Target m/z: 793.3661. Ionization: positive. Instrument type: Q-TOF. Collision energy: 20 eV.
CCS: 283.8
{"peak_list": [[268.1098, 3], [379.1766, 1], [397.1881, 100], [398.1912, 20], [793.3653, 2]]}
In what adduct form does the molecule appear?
[2M+H]+
Elemental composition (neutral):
C21H24N4O4
Calc. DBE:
12
Proposed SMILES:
Cn1nc(C(=O)Nc2cccc(C(=O)N3CCCCC3C(=O)O)c2)cc1C1CC1
